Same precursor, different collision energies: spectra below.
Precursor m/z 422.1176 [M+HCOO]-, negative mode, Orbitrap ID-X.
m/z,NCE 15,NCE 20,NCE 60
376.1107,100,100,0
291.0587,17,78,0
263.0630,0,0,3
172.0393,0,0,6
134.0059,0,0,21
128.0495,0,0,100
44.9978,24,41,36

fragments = 376.1107 C21H18N3O2S-; 291.0587 C17H11N2OS-
formula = C21H19N3O2S
smiles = c12cccnc1sc(C(=O)c1cn(CC(=O)NC(C)C)c3ccccc13)c2
